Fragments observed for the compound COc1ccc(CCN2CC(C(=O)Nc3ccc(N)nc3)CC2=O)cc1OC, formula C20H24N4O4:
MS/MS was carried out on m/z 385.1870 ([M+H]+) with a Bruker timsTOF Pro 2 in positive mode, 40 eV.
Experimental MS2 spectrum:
110.072 [102] C5H8N3+
150.068 [230] C7H8N3O+
162.092 [70] C10H12NO+
164.083 [710] C8H10N3O+
165.091 [999] C10H13O2+
177.092 [68] C11H13O2+
192.077 [389] C9H10N3O2+
194.118 [172] C11H16NO2+
